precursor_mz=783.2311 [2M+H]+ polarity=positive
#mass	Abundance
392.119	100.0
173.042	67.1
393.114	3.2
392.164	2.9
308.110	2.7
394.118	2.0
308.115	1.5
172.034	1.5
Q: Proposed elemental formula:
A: C20H17N5O2S
Q: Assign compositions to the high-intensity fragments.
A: 173.042 C11H9S+
Q: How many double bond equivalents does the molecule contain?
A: 15
Q: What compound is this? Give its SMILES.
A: O=C(COc1ccc(-n2cnnn2)cc1)NC(c1ccccc1)c1cccs1
Q: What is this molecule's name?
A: N-[phenyl(thiophen-2-yl)methyl]-2-[4-(1H-1,2,3,4-tetrazol-1-yl)phenoxy]acetamide
Q: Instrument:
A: Bruker timsTOF Pro 2
Q: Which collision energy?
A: 20 eV
Q: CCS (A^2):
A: 274.7
